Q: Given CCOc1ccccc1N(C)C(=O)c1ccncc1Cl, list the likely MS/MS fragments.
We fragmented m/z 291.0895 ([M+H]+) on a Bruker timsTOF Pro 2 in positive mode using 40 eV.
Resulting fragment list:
78.0340 8
94.0660 17
95.0501 6
113.0035 87
114.0109 30
120.0448 8
122.0609 68
127.0187 6
139.9906 7
150.0558 57
184.0640 19
197.0717 28
198.0789 25
199.0870 100
227.0821 8
Ion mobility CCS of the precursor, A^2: 163.6
